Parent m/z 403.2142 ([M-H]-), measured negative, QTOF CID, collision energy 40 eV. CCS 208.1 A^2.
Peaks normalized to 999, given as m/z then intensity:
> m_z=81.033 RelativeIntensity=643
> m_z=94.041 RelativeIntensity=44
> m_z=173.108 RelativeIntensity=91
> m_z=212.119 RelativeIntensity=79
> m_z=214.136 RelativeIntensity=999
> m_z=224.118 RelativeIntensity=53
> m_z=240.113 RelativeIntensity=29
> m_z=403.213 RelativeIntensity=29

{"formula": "C24H28N4O2", "rdbe": "13", "smiles": "C(C)(C)c1ccc(Cn2nccc2NC(=O)C(=O)NC(C)(C)c2ccccc2)cc1"}
